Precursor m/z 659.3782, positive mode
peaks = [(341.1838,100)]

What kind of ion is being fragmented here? [2M+Na]+. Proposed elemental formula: C18H26N2O3. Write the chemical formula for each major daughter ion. 341.1838 C18H26N2NaO3+. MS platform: Bruker timsTOF Pro 2. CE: 20 eV. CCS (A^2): 250.0.
